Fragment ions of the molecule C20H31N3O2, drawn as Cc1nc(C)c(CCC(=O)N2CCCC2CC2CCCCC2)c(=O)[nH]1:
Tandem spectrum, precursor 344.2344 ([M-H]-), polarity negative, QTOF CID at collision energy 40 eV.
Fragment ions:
(177.0671 100)
(149.0725 42)
(162.0437 28)
(136.0635 11)
(344.2349 8)
(135.0570 8)
(175.0507 4)
